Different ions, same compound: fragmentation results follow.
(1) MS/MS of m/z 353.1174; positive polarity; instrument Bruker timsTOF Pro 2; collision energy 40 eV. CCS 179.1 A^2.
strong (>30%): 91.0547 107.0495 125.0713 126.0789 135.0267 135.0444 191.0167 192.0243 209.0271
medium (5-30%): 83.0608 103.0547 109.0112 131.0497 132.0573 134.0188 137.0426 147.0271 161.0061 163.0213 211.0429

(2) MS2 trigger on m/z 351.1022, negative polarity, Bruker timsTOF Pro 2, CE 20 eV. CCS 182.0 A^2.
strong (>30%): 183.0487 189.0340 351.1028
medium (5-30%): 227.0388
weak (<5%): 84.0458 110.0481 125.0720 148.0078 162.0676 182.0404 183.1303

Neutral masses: 352.1101 from 353.1174 as [M+H]+; 352.1095 from 351.1022 as [M-H]-.
Molecular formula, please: C16H20N2O5S
Fragment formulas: from the [M+H]+ precursor, 192.0243 C10H8O2S+, 191.0167 C10H7O2S+, 135.0267 C8H7S+, 126.0789 C6H10N2O+, 91.0547 C7H7+
Best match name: 3-[(3,5-dimethyl-1,2-oxazol-4-yl)(methyl)sulfamoyl]-4-(propan-2-yl)benzoic acid
Structure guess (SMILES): O=S(=O)(c1cc(C(=O)O)ccc1C(C)C)N(C)c1c(C)noc1C
